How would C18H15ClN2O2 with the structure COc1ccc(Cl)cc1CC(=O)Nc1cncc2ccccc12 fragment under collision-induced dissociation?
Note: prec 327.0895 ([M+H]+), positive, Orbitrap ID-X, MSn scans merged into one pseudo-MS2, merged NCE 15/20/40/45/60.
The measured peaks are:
abundant:
145.076 [C9H9N2+],171.055 [C10H7N2O+],327.090 [C18H16ClN2O2+]
less abundant:
91.054 [C7H7+],116.049 [C8H6N+],117.057 [C8H7N+],118.065 [C8H8N+],125.015 [C7H6Cl+],128.049 [C9H6N+],146.060 [C9H8NO+]
low abundance:
89.038 [C7H5+],95.049,119.049 [C8H7O+],129.045,144.068 [C9H8N2+],155.026 [C8H8ClO+]
